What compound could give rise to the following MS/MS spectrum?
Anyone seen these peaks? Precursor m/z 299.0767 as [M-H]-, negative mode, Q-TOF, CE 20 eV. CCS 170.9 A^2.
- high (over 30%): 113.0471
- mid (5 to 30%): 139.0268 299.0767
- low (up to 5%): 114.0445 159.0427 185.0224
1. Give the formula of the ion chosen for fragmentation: C12H10F3N4O2-
2. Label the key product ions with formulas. 185.0224 C9H4F3O-; 139.0268 C4H3N4O2-; 113.0471 C3H5N4O-
3. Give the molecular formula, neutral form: C12H11F3N4O2
4. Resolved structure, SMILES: O=C(Cc1ccc(C(F)(F)F)cc1)NCc1n[nH]c(=O)[nH]1
